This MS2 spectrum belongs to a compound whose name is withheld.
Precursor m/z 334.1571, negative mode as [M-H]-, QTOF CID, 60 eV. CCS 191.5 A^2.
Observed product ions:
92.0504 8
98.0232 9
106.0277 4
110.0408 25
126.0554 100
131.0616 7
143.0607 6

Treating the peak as [M-H]- leaves a neutral of 334.1571 + 1.0073 = 335.1644 Da.
Elemental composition C17H22FN3O3 (-0.4 ppm, RDBE 8), picked from 35 formulas within 10 ppm.
MS2 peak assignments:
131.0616 C8H7N2-, loss of C9H14FNO3
126.0554 C6H8NO2-, loss of C11H13FN2O
110.0408 C6H5FN-, loss of C11H16N2O3
98.0232 C4H4NO2-, loss of C13H17FN2O
92.0504 C6H6N-, loss of C11H15FN2O3
Fragment-to-structure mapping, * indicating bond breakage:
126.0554 *CN1CCCC1C(=O)O
110.0408 *N(*)c1ccccc1F
Everything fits O=C(O)C1CCCN1CC(=O)N1CCN(c2ccccc2F)CC1, a C17H22FN3O3 molecule.
